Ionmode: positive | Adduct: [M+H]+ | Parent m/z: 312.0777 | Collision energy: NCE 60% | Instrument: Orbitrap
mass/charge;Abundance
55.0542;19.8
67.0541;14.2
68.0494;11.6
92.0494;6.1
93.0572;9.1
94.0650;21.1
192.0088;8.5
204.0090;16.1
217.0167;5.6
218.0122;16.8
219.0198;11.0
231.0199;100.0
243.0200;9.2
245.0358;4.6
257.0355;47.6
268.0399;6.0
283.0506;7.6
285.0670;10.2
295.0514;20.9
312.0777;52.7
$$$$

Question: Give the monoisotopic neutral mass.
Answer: 311.0704
Question: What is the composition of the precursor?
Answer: C14H13F3N3S+
Question: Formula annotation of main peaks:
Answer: 295.0514 C14H10F3N2S+, 257.0355 C11H8F3N2S+, 231.0199 C9H6F3N2S+, 218.0122 C8H5F3N2S+, 204.0090 C8H5F3NS+, 94.0650 C6H8N+, 67.0541 C5H7+, 55.0542 C4H7+
Question: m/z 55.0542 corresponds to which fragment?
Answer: C4H7+
Question: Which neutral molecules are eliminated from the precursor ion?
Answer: H3N (ammonia) to 295.0514
Question: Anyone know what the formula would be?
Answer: C14H12F3N3S
Question: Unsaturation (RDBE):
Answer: 9
Question: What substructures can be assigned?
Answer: aniline nitrogen; nitrile; benzene ring; piperidine; thiazole; trifluoromethyl
Question: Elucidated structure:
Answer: N#CC1CCN(c2nc3ccc(C(F)(F)F)cc3s2)CC1
